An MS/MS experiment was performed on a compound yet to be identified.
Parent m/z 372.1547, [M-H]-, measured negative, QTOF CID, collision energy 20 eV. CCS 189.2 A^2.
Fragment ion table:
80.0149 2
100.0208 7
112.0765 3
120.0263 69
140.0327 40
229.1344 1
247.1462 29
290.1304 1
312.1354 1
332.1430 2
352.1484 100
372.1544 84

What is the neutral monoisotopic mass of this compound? 373.1613
Which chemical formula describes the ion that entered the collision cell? C17H21F3N3O3-
Peak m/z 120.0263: C4H4F2NO-
Empirical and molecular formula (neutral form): C17H22F3N3O3
Moieties: amide; methoxy; aniline nitrogen; benzene ring; piperidine; trifluoromethyl
Enter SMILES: COc1ccccc1N1CCC(NC(=O)CC(=O)NCC(F)(F)F)CC1
Can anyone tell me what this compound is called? N'-[1-(2-methoxyphenyl)piperidin-4-yl]-N-(2,2,2-trifluoroethyl)propanediamide
